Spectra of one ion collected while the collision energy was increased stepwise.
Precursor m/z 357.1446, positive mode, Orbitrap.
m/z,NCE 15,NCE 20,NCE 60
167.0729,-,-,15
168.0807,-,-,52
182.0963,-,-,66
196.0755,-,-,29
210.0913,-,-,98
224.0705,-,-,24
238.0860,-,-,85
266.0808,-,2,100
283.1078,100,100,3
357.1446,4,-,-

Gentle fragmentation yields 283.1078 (C16H15N2O3+) as the main ion, while stronger fragmentation makes 266.0808 (C16H12NO3+) the main ion.
Q: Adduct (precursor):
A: [M+H]+
Q: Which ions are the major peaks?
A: 283.1078 C16H15N2O3+, 266.0808 C16H12NO3+, 238.0860 C15H12NO2+, 224.0705 C14H10NO2+, 210.0913 C14H12NO+, 196.0755 C13H10NO+, 182.0963 C13H12N+, 168.0807 C12H10N+
Q: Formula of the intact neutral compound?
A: C19H20N2O5
Q: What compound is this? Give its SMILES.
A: N1(C)C(=O)C2(C(C(C)=O)=C(C)OC(N)=C2C(=O)OCC)c2ccccc21
